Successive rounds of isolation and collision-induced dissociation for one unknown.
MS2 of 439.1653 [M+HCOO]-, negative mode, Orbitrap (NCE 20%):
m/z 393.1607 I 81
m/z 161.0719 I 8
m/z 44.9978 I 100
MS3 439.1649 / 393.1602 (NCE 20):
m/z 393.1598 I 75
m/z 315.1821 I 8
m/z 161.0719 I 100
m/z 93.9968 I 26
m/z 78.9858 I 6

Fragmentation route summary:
C19H27N4O6S-, minus CH2O2 gives C18H25N4O4S-
1. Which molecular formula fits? C18H26N4O4S
2. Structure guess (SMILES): Cc1nn(CCNC(=O)C2CCN(S(C)(=O)=O)CC2)c(C)c1-c1ccco1
